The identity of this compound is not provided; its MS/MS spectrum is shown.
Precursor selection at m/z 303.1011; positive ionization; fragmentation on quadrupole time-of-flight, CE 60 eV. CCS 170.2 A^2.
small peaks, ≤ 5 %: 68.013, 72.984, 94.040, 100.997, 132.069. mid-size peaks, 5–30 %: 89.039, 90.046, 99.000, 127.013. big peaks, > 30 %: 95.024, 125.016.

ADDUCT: [M+H]+
FORMULA: C15H15ClN4O
NAME: 3-[(2-chlorophenyl)methyl]-5-[1-(propan-2-yl)-1H-pyrazol-4-yl]-1,2,4-oxadiazole
SMILES: CC(C)n1cc(-c2nc(Cc3ccccc3Cl)no2)cn1
